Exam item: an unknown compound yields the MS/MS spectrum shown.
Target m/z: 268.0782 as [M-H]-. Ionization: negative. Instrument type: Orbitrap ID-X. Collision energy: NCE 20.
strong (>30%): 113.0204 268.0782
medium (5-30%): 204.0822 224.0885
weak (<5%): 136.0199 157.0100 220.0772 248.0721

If [M-H]- is correct, the neutral compound is 268.0782 + 1.0073 = 269.0855 Da.
Only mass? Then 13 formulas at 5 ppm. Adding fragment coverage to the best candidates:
C8H14ClF2N5O -0.1 ppm, 90%
C7H14F2N5O2P +0.6 ppm, 92%
C6H10F3N7O2 +2.5 ppm, 94%
C13H13F2NO3 -3.2 ppm, 100%
Taking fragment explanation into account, C13H13F2NO3 ranks highest (-3.2 ppm; RDBE 7).
Given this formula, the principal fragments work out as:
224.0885 C12H12F2NO-, loss of carbon dioxide (CO2)
204.0822 C12H11FNO-, loss of CHFO2
136.0199 C7H3FNO-, loss of C6H9FO2
113.0204 C6H3F2-, loss of C7H9NO3
Substructure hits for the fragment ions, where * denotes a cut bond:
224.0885 *C1(NC(=O)c2cc(F)ccc2F)CCCC1
113.0204 *c1cc(F)ccc1F
Everything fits C1CCC(NC(=O)c2cc(F)ccc2F)(C(=O)O)C1, a C13H13F2NO3 molecule.
